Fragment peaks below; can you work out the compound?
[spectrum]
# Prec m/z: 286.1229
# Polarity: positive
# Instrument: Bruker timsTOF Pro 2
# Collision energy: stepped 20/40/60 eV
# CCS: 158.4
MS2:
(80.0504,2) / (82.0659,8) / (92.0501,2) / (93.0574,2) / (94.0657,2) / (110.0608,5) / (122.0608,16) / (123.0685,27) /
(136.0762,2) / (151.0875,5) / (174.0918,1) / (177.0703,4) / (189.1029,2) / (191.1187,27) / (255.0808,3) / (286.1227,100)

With [M+H]+ as the ion type, we get M = 286.1229 - 1.0073 = 285.1156.
Accurate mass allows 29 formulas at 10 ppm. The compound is C12H19N3O3S (+3.2 ppm, 5 rings plus double bonds).
Product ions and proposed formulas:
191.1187 C11H15N2O+, loss of CH5NO2S
123.0685 C7H9NO+, loss of C5H11N2O2S
122.0608 C7H8NO+, loss of C5H12N2O2S
110.0608 C6H8NO+, loss of C6H12N2O2S
82.0659 C5H8N+, loss of C7H12N2O3S
Everything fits 1-[(4-methoxypyridin-2-yl)methyl]-N-methylpyrrolidine-3-sulfonamide, C12H19N3O3S, SMILES CNS(=O)(=O)C1CCN(Cc2cc(OC)ccn2)C1.
